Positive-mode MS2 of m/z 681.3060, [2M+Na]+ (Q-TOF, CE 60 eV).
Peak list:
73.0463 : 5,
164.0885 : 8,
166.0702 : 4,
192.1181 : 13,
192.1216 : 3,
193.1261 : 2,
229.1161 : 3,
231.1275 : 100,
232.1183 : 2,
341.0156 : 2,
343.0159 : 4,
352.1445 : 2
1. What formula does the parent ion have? C30H48F2N6NaO4S2+
2. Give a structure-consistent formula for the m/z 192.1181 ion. C12H15FN+
3. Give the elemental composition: C15H24FN3O2S
4. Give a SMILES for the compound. c1(F)ccc(N2CCCC(NS(=O)(=O)NC(C)C)C2)c(C)c1
